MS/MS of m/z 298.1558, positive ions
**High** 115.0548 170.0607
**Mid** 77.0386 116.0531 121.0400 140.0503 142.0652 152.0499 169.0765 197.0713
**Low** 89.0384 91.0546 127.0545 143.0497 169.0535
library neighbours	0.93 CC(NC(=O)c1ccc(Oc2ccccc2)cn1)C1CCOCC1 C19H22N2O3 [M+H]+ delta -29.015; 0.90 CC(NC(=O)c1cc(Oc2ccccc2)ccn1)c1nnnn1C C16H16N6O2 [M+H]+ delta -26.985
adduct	[M+H]+
neutral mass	297.1477
formula	C17H19N3O2
precursor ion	C17H20N3O2+
diagnostic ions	77.0386 = phenyl
smiles	c1ccccc1Oc1ccnc(C(=O)N2CCNC(C)C2)c1
instrument	Bruker timsTOF Pro 2
collision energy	60 eV
ccs	171.3
